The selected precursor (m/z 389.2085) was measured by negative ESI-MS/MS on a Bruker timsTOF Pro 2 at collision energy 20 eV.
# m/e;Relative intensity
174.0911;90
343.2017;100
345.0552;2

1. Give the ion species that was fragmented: [M+HCOO]-
2. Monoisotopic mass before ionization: 344.2100
3. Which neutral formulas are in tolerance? C20H28N2O3 (+0.9 ppm), C18H30F2N2S (+1.5 ppm), C18H33O4P (-3.9 ppm); 26 CHNOPSFCl formulas within 10 ppm
4. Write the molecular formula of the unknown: C20H28N2O3
5. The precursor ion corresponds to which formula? C21H29N2O5-
6. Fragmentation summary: 343.2017 C20H27N2O3-; 174.0911 C11H12NO-
7. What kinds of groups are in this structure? amide; lactam; benzene ring
8. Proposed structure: CCC1(CNC(=O)Cc2cccc(N3CCCC3=O)c2)CCOCC1
